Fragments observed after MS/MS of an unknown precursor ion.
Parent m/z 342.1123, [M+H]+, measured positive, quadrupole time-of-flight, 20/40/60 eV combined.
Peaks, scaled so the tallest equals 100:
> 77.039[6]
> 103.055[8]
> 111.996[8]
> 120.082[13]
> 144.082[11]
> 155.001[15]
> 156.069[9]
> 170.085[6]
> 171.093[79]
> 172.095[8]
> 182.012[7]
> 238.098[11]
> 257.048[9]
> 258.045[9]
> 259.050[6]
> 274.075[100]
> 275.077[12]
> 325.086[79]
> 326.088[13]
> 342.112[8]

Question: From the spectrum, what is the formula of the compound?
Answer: C17H16ClN5O
Question: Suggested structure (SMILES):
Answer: O=C(N)c1cnc(NCc2cccc(Cn3cccn3)c2)c(Cl)c1
